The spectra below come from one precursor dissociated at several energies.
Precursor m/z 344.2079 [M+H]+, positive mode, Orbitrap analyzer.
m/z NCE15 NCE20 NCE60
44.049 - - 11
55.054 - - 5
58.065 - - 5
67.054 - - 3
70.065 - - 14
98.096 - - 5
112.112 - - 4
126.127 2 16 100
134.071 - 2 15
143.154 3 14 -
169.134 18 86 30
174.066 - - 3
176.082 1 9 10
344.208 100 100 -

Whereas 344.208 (C18H26N5O2+) is the most intense fragment under gentle conditions, 126.127 (C8H16N+) prevails under harsh ones.
Provide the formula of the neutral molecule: C18H25N5O2. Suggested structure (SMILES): Cc1nc(-c2cccc(NC(=O)NCCC3CCN(C)CC3)c2)no1.
